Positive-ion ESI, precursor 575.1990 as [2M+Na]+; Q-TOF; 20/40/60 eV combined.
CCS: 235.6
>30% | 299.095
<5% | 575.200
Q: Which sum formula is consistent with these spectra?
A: C13H16N4OS
Q: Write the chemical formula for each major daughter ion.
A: 299.095 C13H16N4NaOS+
Q: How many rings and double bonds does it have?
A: 8
